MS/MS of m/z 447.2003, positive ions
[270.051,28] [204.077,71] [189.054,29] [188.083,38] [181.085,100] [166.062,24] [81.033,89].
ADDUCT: [M+H]+
FORMULA: C24H30O8
FRAGMENTS: 204.077 C12H12O3+, 189.054 C11H9O3+, 188.083 C12H12O2+, 181.085 C10H13O3+, 166.062 C9H10O3+, 81.033 C5H5O+
CLASS: Lignans, neolignans and related compounds > Furanoid lignans
NP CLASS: Shikimates and Phenylpropanoids / Lignans / Furofuranoid lignans
NAME: Yangambin
SMILES: COc1cc(C2OCC3C(c4cc(OC)c(OC)c(OC)c4)OCC23)cc(OC)c1OC
REPORTED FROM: Magnolia biondii, Artemisia arborescens, Virola elongata and 27 more
INSTRUMENT: Orbitrap ID-X
COLLISION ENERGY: NCE 60%
